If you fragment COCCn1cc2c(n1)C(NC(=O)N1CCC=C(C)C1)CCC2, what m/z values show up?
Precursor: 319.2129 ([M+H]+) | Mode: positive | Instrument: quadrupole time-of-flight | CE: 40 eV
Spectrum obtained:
94.066/3
98.097/3
106.066/2
120.082/3
121.077/18
147.092/31
179.118/100
